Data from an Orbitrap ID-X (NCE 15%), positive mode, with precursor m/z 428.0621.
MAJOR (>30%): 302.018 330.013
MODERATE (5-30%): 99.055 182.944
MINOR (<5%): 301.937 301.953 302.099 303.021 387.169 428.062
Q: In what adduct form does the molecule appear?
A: [M+H]+
Q: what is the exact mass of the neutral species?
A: 427.0532
Q: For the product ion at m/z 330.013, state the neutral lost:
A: C4H6N2O
Q: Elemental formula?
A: C20H18BrN3O3
Q: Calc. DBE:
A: 13
Q: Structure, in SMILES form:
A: O=C(NC(Cc1ccccc1)C(=O)Nc1cc(C)on1)c1ccccc1Br
